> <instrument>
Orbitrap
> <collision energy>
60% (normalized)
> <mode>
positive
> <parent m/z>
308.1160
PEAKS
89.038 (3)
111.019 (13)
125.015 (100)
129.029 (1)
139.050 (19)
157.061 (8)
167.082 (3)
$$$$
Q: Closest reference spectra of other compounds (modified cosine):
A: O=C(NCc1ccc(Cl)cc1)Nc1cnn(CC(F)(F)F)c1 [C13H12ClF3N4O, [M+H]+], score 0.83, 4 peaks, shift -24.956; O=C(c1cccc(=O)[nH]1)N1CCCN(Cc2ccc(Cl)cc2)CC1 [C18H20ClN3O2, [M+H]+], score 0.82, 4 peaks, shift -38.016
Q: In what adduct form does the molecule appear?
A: [M+H]+
Q: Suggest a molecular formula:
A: C15H18ClN3O2
Q: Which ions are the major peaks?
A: 167.082 C8H11N2O2+; 139.050 C6H7N2O2+; 125.015 C7H6Cl+
Q: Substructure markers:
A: 125.015 = chlorobenzyl
Q: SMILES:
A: CCOc1nn(CC)cc1C(=O)NCc1ccc(Cl)cc1
